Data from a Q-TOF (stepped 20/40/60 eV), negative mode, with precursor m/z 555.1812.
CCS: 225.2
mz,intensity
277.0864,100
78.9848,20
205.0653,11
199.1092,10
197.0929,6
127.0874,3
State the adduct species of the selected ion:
[2M-H]-
Molecular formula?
C10H18N2O5S
Which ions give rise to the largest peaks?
277.0864 C10H17N2O5S-; 205.0653 C7H13N2O3S-; 78.9848 CH3O2S-
Groups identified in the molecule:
carboxylic acid, amide, sulfonamide, pyrrolidine
What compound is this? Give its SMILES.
CN(CCC(=O)O)C(=O)C1CCCN1S(C)(=O)=O
State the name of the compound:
3-[1-(1-methanesulfonylpyrrolidin-2-yl)-N-methylformamido]propanoic acid
